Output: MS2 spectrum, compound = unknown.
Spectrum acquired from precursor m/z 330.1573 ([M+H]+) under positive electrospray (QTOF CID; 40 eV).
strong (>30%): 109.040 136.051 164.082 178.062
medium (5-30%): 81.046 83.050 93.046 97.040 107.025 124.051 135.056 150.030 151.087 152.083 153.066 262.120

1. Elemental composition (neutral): C16H19N5O3
2. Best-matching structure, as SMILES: CCc1noc(C)c1-c1noc(C2OCCC2Cn2ccnc2)n1
